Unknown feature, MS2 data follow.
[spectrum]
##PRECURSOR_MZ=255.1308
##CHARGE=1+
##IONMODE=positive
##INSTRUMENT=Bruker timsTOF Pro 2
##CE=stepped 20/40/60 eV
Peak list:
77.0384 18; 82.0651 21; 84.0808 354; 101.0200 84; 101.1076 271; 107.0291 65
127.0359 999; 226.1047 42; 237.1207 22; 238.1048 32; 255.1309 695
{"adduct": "[M+H]+", "formula": "C13H16F2N2O", "smiles": "NCC1CCN(C(=O)Cc2c(F)cccc2F)C1"}
